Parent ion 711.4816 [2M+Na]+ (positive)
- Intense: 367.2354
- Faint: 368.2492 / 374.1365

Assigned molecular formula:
C21H32N2O2
Formula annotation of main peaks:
367.2354 C21H32N2NaO2+
MS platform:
Bruker timsTOF Pro 2
Energy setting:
40 eV
CCS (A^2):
281.3
